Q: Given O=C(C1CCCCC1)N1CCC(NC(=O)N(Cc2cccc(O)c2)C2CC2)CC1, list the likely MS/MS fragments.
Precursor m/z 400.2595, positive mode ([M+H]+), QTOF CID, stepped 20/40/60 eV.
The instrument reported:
m/z, Intensity, Ion
107.0494, 1000, C7H7O+
164.1075, 574, C10H14NO+
400.2605, 287, C23H34N3O3+
127.0869, 111, C6H11N2O+
237.1603, 111, C13H21N2O2+
83.0858, 94, C6H11+
77.0388, 73, C6H5+
84.0818, 64, C5H10N+
290.1864, 62, C16H24N3O2+
162.0920, 55, C10H12NO+
211.1812, 42, C12H23N2O+
133.1017, 40, 
222.1240, 31, C11H16N3O2+
79.0543, 30, C6H7+
120.0808, 22, C8H10N+
CCS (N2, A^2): 194.7
